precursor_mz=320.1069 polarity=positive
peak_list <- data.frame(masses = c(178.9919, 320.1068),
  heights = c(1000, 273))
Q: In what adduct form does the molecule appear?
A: [M+H]+
Q: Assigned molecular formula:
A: C15H17N3O3S
Q: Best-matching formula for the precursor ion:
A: C15H18N3O3S+
Q: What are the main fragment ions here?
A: 178.9919 C7H3N2O2S+
Q: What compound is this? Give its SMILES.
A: O=C(c1cnc2sccn2c1=O)N(CC1CCOC1)C1CC1
Q: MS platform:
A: Bruker timsTOF Pro 2
Q: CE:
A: 20 eV
Q: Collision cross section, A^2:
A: 170.0
